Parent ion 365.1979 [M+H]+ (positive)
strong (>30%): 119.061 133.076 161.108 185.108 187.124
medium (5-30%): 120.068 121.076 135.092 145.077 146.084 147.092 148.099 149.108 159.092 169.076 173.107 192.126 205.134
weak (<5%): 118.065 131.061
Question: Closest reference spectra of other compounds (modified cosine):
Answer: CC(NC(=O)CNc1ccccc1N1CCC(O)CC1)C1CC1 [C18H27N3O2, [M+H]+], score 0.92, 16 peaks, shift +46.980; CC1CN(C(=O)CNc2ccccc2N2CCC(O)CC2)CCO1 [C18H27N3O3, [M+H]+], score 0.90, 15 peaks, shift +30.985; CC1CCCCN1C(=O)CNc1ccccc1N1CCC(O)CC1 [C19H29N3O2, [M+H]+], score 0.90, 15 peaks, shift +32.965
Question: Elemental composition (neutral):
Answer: C21H24N4O2
Question: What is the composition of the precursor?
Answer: C21H25N4O2+
Question: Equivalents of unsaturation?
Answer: 12
Question: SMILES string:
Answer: Cc1cccc(-c2noc(CNc3ccccc3N3CCC(O)CC3)n2)c1
Question: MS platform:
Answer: Bruker timsTOF Pro 2
Question: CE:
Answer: 40 eV
Question: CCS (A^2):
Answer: 185.8
